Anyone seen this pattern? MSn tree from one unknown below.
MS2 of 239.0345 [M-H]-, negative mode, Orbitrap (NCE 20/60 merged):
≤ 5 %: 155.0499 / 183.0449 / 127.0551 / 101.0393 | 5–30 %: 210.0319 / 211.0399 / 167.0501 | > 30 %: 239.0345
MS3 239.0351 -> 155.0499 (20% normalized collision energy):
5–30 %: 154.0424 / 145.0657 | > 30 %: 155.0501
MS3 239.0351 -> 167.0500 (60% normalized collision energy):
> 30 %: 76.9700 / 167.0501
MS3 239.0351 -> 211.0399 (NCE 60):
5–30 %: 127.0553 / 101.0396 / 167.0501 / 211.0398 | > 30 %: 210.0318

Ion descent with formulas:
C14H7O4- -(C2O3)-> C12H7O-
C14H7O4- -(CO)-> C13H7O3-
Chemical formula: C14H8O4
Enter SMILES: O=C1c2ccccc2C(=O)c2c1ccc(O)c2O
What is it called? Alizarin
